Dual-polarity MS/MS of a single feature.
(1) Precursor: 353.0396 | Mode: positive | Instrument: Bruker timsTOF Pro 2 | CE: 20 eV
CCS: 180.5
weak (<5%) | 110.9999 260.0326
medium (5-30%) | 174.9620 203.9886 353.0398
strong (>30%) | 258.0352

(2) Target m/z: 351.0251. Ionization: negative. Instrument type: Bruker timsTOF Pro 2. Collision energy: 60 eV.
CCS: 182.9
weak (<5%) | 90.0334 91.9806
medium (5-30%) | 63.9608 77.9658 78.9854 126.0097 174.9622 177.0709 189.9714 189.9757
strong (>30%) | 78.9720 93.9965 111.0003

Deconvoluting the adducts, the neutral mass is 352.0323 from 353.0396 as [M+H]+; 352.0324 from 351.0251 as [M-H]-.
1. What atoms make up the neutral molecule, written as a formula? C12H17ClN2O4S2
2. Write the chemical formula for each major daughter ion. from the [M+H]+ precursor, 258.0352 C11H13ClNO2S+; 203.9886 C7H7ClNO2S+; 174.9620 C6H4ClO2S+
3. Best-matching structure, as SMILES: CS(=O)(=O)NC1CCCN(S(=O)(=O)c2cccc(Cl)c2)C1
4. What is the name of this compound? N-[1-(3-chlorobenzenesulfonyl)piperidin-3-yl]methanesulfonamide
